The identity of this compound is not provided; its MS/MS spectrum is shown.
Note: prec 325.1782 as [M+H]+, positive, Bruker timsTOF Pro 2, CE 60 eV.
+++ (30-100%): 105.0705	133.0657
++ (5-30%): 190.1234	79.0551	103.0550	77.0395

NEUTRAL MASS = 324.1699
PRECURSOR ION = C17H21N6O+
FRAGMENTS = 190.1234 C12H16NO+, 133.0657 C9H9O+, 105.0705 C8H9+
DIAGNOSTIC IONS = 77.0395 = phenyl
FORMULA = C17H20N6O
RDBE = 11
GROUPS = amide, aniline nitrogen, benzene ring, imidazole, pyrimidine
NAME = N-[2-(6-amino-9H-purin-9-yl)ethyl]-N,3,4-trimethylbenzamide
SMILES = Cc1ccc(C(=O)N(C)CCn2cnc3c(N)ncnc32)cc1C
